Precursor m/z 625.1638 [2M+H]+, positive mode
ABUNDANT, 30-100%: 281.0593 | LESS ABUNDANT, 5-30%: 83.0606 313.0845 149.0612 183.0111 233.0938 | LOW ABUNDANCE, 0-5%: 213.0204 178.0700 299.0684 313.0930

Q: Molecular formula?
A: C13H16N2O5S
Q: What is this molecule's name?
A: methyl 4-methyl-3-[(3-methyl-4-oxoimidazolidin-1-yl)sulfonyl]benzoate
Q: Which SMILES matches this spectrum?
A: COC(=O)c1ccc(C)c(S(=O)(=O)N2CC(=O)N(C)C2)c1
Q: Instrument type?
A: Bruker timsTOF Pro 2
Q: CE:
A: 40 eV
Q: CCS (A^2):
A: 227.3
